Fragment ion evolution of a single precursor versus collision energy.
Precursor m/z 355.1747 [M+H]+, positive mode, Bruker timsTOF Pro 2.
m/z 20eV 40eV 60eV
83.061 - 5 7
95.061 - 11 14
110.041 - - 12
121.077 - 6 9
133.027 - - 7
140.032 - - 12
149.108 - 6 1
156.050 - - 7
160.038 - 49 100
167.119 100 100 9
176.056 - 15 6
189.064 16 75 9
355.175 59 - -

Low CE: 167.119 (C9H15N2O+) most intense. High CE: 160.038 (C7H5F3N+) most intense.
fragments: 189.064 C8H8F3N2+; 176.056 C7H7F3N2+; 167.119 C9H15N2O+; 160.038 C7H5F3N+
formula: C17H21F3N4O
smiles: Cn1nccc1C1OCCCC1CNCc1ccnc(C(F)(F)F)c1
